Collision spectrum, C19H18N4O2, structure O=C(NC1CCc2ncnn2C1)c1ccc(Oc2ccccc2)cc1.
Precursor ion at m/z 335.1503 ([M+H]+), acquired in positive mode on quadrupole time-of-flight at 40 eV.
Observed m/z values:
# tall, above 30% of base peak
122.0718 [C6H8N3+]	197.0603 [C13H9O2+]
# medium, 5-30%
140.0824	141.0703 [C11H9+]	196.0756 [C13H10NO+]
# short, below 5%
95.0604 [C5H7N2+]	96.0562 [C4H6N3+]	110.0718 [C5H8N3+]	169.0654 [C12H9O+]	335.1507 [C19H19N4O2+]
